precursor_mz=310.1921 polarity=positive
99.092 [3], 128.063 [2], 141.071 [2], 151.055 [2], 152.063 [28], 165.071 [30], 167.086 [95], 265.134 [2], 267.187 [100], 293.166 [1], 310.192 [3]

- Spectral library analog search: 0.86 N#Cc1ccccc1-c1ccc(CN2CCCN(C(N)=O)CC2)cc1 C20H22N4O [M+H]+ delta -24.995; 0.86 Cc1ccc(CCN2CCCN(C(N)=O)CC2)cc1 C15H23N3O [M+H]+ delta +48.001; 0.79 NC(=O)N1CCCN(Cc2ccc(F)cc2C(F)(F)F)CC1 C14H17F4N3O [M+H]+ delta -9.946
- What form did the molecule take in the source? [M+H]+
- Possible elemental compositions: C19H23N3O (+2.3 ppm), C17H28NO2P (-3.0 ppm), C11H27N5O3S (+4.4 ppm); 16 CHNOPSFCl formulas within 10 ppm
- Based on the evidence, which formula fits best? C19H23N3O
- Major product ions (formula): 267.187 C18H23N2+; 167.086 C13H11+; 165.071 C13H9+; 152.063 C12H8+; 99.092 C5H11N2+
- Losses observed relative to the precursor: CHNO (isocyanic acid) to 267.187
- Inferred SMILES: NC(=O)N1CCCN(Cc2cccc(-c3ccccc3)c2)CC1
- Instrument: Bruker timsTOF Pro 2
- Collision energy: stepped 20/40/60 eV
- Collision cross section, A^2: 176.6
